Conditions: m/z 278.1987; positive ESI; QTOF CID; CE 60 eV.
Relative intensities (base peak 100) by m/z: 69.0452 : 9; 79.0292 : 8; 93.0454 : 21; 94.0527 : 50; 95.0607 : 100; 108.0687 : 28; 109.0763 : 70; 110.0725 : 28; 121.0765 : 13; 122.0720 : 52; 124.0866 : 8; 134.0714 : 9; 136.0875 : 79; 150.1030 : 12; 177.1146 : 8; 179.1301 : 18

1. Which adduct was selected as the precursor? [M+H]+
2. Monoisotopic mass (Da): 277.1903
3. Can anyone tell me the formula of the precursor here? C14H24N5O+
4. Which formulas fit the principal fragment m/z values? 136.0875 C7H10N3+; 122.0720 C6H8N3+; 109.0763 C6H9N2+; 95.0607 C5H7N2+; 94.0527 C5H6N2+
5. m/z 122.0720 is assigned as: C6H8N3+
6. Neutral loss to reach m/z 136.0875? C7H14N2O
7. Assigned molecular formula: C14H23N5O
8. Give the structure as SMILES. Cc1nccc(N2CCN(C(=O)N(C)C(C)C)CC2)n1
